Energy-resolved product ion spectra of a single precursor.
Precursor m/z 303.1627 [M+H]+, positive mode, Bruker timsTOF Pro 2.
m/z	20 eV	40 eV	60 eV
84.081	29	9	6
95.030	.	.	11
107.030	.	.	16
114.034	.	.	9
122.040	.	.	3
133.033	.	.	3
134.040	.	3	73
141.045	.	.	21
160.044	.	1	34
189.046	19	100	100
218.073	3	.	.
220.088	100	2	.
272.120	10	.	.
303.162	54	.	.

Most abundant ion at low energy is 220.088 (C11H11FN3O+); at high energy it is 189.046 (C10H6FN2O+).
fragments: 272.120 C15H15FN3O+; 220.088 C11H11FN3O+; 189.046 C10H6FN2O+; 160.044 C9H5FN2+; 95.030 C6H4F+; 84.081 C5H10N+
formula: C16H19FN4O
smiles: CN(C(=O)c1ccn(-c2ccccc2F)n1)C1CCNCC1
